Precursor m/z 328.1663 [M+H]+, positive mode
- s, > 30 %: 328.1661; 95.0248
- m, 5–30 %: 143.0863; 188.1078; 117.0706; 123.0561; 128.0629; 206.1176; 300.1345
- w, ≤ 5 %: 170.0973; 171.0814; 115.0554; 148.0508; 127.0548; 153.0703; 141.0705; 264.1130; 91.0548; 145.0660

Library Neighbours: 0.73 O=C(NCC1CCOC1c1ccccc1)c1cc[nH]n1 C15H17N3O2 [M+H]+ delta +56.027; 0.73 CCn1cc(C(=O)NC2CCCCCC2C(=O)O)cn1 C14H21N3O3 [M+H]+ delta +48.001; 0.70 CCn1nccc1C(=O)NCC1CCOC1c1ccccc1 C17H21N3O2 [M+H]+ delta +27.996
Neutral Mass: 327.1583
Formula: C18H21N3O3
Smiles: CCn1nccc1C(=O)N1CCC(c2ccccc2C(=O)O)CC1
Name: 2-[1-(1-ethyl-1H-pyrazole-5-carbonyl)piperidin-4-yl]benzoic acid
Instrument: Bruker timsTOF Pro 2
Collision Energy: stepped 20/40/60 eV
Ccs: 182.0
